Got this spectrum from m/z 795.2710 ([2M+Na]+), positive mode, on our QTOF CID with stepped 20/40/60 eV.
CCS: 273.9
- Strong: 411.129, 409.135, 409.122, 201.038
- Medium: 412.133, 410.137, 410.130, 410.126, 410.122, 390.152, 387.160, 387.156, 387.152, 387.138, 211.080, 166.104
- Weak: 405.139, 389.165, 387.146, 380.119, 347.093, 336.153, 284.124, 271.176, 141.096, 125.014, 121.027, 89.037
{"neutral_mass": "386.1397", "formula": "C21H23ClN2O3", "precursor_ion": "C42H46Cl2N4NaO6+", "groups": "amide, tertiary amine, benzene ring, morpholine, pyrrolidine, aryl chloride", "smiles": "c1(OCc2ccc(Cl)cc2)ccccc1C(=O)N1CC2OCCN(C)C2C1", "name": "(4aS,7aR)-6-{2-[(4-chlorophenyl)methoxy]benzoyl}-4-methyl-octahydropyrrolo[3,4-b][1,4]oxazine"}
